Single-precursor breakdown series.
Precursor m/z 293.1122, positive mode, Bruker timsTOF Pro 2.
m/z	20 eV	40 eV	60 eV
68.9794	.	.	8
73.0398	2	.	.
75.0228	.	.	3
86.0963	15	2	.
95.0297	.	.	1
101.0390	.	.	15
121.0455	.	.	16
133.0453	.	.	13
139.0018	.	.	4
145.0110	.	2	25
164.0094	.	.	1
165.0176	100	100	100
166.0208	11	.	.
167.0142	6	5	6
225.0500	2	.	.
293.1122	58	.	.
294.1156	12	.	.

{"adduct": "[M+H]+", "fragments": "165.0176 C9H6FS+; 145.0110 C9H5S+; 86.0963 C5H12N+", "formula": "C15H17FN2OS", "name": "3-(1-cyclopropylethyl)-1-[(5-fluoro-1-benzothiophen-2-yl)methyl]urea", "smiles": "CC(NC(=O)NCc1cc2cc(F)ccc2s1)C1CC1"}
